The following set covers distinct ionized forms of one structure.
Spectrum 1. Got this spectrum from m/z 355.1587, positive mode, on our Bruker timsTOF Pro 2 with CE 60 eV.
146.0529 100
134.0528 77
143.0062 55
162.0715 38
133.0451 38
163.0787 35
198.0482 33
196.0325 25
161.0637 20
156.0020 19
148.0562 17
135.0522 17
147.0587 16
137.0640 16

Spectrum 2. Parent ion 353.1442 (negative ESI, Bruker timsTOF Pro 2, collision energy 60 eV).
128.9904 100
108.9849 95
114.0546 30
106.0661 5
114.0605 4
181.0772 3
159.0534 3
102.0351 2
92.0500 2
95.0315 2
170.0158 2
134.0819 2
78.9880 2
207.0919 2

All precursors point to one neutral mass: 354.1514 from 355.1587 as [M+H]+, 354.1515 from 353.1442 as [M-H]-.
{"formula": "C18H24ClFN2O2", "fragments": "from the [M-H]- precursor, 128.9904 C6H3ClF-; 114.0546 C5H8NO2-; 108.9849 C6H2Cl-; 106.0661 C7H8N-", "smiles": "CC(C)N1CCC(NC(C(=O)O)C2CC2)C1c1ccc(Cl)c(F)c1", "name": "2-{[2-(4-chloro-3-fluorophenyl)-1-(propan-2-yl)pyrrolidin-3-yl]amino}-2-cyclopropylacetic acid"}
